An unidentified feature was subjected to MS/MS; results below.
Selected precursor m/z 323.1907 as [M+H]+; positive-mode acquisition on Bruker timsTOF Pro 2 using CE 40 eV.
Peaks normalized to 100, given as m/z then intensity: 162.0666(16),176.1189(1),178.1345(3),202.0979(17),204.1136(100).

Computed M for [M+H]+: 323.1907 - 1.0073 = 322.1834
Formula: C16H26N4OS, +2.1 ppm, RDBE 6 (one of 23 candidates at 10 ppm).
Annotated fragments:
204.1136 C11H14N3O+, loss of C5H13NS
202.0979 C11H12N3O+, loss of C5H15NS
178.1345 C10H16N3+, loss of C6H11NOS
162.0666 C8H8N3O+, loss of C8H19NS
Observed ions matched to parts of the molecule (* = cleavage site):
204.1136 *C(=O)Nc1ccc(N2CCCC2)nc1C
202.0979 *C(=O)Nc1ccc(N2CCCC2)nc1C
178.1345 *Nc1ccc(N2CCCC2)nc1C
So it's n1c(N2CCCC2)ccc(NC(=O)NC(CC)CSC)c1C, which fits C16H26N4OS.
